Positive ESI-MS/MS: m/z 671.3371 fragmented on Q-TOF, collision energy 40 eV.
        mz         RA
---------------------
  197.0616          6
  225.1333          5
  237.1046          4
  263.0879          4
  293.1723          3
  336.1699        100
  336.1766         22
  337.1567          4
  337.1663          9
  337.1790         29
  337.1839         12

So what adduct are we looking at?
[2M+H]+
Suggest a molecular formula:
C20H21N3O2
Candidate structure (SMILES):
CCN(CC)C(=O)c1ccc(-c2nnc(-c3ccccc3C)o2)cc1
Name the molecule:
N,N-diethyl-4-[5-(2-methylphenyl)-1,3,4-oxadiazol-2-yl]benzamide
